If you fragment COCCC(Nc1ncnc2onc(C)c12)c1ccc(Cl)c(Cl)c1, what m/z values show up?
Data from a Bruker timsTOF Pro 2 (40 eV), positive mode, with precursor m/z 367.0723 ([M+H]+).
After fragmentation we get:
79.029, 0.06 | 82.029, 0.05 | 107.025, 0.93 | 109.040, 0.07 | 124.051, 0.32 | 149.017, 0.04 | 150.024, 0.07 | 151.062, 0.71 | 158.977, 1.00 | 163.063, 0.21 | 165.078, 0.04 | 172.993, 0.12 | 184.993, 0.09 | 187.008, 0.05 | 306.019, 0.03
